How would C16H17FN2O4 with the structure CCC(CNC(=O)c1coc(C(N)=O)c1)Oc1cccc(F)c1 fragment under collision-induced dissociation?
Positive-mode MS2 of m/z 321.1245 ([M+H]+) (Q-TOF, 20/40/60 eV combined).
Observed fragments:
MAJOR: m/z 138.019, 209.092 [C10H13N2O3+]
MODERATE: m/z 120.993, 155.046, 92.998 [C5HO2+], 95.013
MINOR: m/z 112.041, 167.046 [C7H7N2O3+]
Collision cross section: 247.8
